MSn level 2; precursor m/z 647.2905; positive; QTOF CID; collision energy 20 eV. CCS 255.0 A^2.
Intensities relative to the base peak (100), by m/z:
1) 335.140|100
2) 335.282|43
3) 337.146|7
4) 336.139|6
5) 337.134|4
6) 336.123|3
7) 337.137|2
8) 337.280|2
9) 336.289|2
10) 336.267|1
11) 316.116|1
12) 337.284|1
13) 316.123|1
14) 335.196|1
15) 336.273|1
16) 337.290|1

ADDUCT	[2M+Na]+
FORMULA	C15H24N2O3S
